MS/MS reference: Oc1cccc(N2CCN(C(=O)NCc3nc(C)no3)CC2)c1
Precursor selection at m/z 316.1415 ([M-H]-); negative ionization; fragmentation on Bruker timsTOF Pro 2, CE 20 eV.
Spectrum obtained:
(97.004 335)
(120.045 90) C7H6NO-
(175.087 45) C10H11N2O-
(177.103 1000) C10H13N2O-
(189.104 48) C11H13N2O-
(220.111 246) C11H14N3O2-
(230.095 62)
(232.109 598) C12H14N3O2-
(275.114 709) C13H15N4O3-
(316.140 467) C15H18N5O3-
Collision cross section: 184.3
